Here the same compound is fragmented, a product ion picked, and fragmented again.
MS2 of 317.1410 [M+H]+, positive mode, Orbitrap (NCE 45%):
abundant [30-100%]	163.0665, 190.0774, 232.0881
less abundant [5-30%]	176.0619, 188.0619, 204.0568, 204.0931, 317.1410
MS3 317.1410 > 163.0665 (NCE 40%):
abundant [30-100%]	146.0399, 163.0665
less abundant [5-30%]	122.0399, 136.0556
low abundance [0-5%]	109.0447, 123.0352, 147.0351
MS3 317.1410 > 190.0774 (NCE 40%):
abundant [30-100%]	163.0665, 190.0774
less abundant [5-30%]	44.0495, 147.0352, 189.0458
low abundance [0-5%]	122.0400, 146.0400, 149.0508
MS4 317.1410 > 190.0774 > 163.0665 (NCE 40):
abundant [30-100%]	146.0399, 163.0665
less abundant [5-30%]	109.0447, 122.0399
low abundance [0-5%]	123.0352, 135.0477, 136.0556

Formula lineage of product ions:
C16H18FN4O2+ -(C6H9NO2)-> C10H9FN3+ -(CHN)-> C9H8FN2+
formula	C16H17FN4O2
smiles	O=C(NC1CC1)C1CN(c2ncnc3ccc(F)cc23)CCO1
